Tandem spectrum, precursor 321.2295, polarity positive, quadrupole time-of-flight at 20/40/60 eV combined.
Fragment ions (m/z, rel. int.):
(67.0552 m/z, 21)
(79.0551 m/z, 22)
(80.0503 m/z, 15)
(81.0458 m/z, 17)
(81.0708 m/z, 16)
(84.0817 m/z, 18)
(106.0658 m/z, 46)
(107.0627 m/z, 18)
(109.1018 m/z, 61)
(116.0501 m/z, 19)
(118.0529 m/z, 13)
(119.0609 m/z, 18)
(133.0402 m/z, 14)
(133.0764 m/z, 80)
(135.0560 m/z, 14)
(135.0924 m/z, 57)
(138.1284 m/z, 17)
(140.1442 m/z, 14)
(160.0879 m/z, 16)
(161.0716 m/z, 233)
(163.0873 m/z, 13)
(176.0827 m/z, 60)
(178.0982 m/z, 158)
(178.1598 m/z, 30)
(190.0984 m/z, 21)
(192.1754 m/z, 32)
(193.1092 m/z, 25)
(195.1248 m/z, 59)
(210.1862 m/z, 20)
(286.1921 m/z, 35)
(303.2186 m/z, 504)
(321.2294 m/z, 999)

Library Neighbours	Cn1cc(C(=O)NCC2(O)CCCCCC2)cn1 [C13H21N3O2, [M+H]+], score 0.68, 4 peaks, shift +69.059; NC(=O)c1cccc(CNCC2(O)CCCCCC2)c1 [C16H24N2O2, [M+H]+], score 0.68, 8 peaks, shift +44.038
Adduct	[M+H]+
Candidate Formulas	C14H29FN4O3 (-0.5 ppm), C15H33N2O3P (-2.0 ppm), C17H28N4O2 (+3.1 ppm), C16H32O6 (+7.3 ppm); 12 CHNOPSFCl formulas within 10 ppm
Formula	C17H28N4O2
Fragments	303.2186 C17H27N4O+; 178.0982 C9H12N3O+; 161.0716 C9H9N2O+; 133.0764 C8H9N2+; 109.1018 C8H13+
Smiles	CC1CCC(O)(CN2CCCCC2c2[nH]ncc2C(N)=O)CC1
